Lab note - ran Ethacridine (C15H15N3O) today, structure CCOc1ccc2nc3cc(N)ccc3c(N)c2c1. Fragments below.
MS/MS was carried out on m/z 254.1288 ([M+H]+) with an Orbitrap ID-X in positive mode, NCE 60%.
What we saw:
72.0804	6
171.0915	6
181.0759	9	C12H9N2+
196.0868	11	C12H10N3+
197.0945	100	C12H11N3+
198.1024	14	C12H12N3+
209.0710	7	C13H9N2O+
226.0975	45	C13H12N3O+
